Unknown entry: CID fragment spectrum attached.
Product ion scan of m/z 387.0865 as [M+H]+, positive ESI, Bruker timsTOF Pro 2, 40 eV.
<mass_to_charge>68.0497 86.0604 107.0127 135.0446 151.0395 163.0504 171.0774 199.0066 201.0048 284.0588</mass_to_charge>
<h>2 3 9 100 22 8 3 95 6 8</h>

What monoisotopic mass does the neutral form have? 386.0784. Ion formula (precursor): C15H19N2O8S+. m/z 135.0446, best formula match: C8H7O2+. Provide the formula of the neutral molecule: C15H18N2O8S. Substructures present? ester, amide, alcohol, sulfonamide, benzene ring, pyrrolidine. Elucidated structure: NC(=O)COC(=O)C1CC(O)CN1S(=O)(=O)c1ccc2c(c1)OCCO2.
